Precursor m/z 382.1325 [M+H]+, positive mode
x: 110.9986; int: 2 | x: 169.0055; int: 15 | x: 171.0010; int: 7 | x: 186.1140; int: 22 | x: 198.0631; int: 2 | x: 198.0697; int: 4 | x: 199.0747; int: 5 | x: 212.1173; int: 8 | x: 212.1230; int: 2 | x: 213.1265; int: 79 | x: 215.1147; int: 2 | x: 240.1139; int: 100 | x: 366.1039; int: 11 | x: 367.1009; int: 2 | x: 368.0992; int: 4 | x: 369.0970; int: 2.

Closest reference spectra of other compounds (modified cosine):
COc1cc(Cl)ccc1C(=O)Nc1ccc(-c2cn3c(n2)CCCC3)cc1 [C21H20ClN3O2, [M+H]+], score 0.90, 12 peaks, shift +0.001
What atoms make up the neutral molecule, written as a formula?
C19H19N5O2S
Which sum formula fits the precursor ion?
C19H20N5O2S+
Q: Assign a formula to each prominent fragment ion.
366.1039 C18H16N5O2S+; 240.1139 C14H14N3O+
Connectivity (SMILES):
COc1ccc(C(NC(=O)Cc2cn3ccsc3n2)c2nccn2C)cc1
Which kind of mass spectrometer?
Bruker timsTOF Pro 2
CE:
60 eV
CCS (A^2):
203.5
